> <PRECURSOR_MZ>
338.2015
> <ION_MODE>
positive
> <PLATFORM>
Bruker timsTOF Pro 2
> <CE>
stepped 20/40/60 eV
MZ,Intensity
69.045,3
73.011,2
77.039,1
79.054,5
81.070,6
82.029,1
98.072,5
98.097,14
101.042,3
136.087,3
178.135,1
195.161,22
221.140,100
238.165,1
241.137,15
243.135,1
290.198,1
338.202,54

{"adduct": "[M+H]+", "neutral_mass": "337.1936", "formula": "C16H27N5OS", "fragments": "241.137 C12H21N2OS+; 221.140 C11H17N4O+; 195.161 C10H19N4+", "smiles": "CSC1(CNC(=O)N2CCCC(Cn3nc(C)nc3C)C2)CC1"}
